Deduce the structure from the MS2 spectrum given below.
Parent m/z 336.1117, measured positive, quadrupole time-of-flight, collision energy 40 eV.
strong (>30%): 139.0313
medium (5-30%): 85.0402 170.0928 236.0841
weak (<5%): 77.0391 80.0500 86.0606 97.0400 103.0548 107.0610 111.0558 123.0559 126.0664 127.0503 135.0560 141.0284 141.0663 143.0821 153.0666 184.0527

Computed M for [M+H]+: 336.1117 - 1.0073 = 335.1044
Note: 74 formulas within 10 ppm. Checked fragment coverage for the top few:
C16H18ClN3O3 +2.3 ppm, 100%
C15H18N3O4P +2.8 ppm, 100%
C12H11F2N9O -3.1 ppm, 100%
Fragment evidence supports C16H18ClN3O3 and C15H18N3O4P equally; accepted formula C16H18ClN3O3 at +2.3 ppm with RDBE 9.
Assign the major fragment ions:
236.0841 C13H15ClNO+, loss of C3H4N2O2
170.0928 C7H12N3O2+, loss of C9H7ClO
139.0313 C8H8Cl+, loss of C8H11N3O3
103.0548 C8H7+, loss of C8H12ClN3O3
85.0402 C3H5N2O+, loss of C13H14ClNO2
Which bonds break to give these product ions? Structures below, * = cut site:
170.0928 *NC1COCC1Oc1cn[nH]c1
139.0313 *Cc1cccc(C)c1Cl
103.0548 *Cc1cccc(C)c1*
85.0402 *Oc1cn[nH]c1
All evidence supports C16H18ClN3O3 with the connectivity C1(Oc2cn[nH]c2)COCC1NC(=O)Cc1cccc(C)c1Cl.
